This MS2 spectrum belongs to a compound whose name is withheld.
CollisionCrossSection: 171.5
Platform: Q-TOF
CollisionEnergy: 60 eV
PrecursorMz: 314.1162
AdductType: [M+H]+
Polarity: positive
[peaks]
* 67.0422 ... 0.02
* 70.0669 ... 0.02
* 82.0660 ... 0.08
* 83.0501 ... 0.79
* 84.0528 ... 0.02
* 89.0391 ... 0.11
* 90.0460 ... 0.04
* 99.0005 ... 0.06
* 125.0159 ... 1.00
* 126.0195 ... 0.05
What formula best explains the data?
C15H20ClNO4
Give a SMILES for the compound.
O=C(Cc1ccc(Cl)cc1)NCC1(OCCO)CCOC1
